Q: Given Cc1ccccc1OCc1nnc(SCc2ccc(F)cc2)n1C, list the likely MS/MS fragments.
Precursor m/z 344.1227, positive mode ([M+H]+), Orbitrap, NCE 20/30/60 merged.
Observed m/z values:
109.0446 100 C7H6F+
236.0653 5 C11H11FN3S+
237.0731 13
344.1226 22 C18H19FN3OS+
